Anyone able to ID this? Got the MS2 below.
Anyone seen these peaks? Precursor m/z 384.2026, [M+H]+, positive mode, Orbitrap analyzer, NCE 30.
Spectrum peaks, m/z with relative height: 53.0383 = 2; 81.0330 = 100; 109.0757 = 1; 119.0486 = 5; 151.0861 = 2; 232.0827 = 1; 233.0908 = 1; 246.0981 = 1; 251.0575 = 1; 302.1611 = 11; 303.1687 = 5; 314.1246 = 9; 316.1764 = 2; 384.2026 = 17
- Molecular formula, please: C20H25N5O3
- Which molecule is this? 8-(furan-2-ylmethyl)-3-isopentyl-1,6,7-trimethyl-1H-imidazo[2,1-f]purine-2,4(3H,8H)-dione
- Give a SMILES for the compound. CC(C)CCn1c(=O)c2c(nc3n(Cc4ccco4)c(C)c(C)n23)n(C)c1=O
